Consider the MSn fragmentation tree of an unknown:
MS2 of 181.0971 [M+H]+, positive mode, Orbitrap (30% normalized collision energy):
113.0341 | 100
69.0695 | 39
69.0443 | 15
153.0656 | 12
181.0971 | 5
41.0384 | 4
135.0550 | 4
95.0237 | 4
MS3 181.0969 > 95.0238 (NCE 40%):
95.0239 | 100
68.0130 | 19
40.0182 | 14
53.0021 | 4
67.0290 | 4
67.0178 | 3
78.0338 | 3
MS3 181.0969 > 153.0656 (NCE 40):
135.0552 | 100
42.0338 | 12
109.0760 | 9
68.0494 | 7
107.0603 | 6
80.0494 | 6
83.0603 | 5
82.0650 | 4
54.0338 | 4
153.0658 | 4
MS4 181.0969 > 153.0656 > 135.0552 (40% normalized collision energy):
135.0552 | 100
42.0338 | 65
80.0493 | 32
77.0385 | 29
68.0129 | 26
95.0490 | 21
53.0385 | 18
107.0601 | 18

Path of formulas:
C9H13N2O2+ -(C5H10O)-> C4H3N2O+
C9H13N2O2+ -(C2H4)-> C7H9N2O2+ -(H2O)-> C7H7N2O+
formula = C9H12N2O2
smiles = O=C(O)c1cnn(C2CCCC2)c1
name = 1-cyclopentyl-1H-pyrazole-4-carboxylic acid
